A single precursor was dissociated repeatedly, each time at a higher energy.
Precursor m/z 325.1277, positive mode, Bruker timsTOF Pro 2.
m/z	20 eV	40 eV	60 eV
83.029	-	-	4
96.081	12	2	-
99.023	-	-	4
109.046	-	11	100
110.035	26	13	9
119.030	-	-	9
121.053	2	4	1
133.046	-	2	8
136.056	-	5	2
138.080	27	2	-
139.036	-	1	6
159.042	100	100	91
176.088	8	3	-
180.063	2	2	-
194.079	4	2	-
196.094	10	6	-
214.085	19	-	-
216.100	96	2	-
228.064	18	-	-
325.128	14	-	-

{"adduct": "[M+H]+", "formula": "C15H15F3N4O", "smiles": "Cc1n[nH]nc1C(=O)N(Cc1ccccc1C(F)(F)F)C1CC1", "name": "N-cyclopropyl-5-methyl-N-{[2-(trifluoromethyl)phenyl]methyl}-2H-1,2,3-triazole-4-carboxamide"}
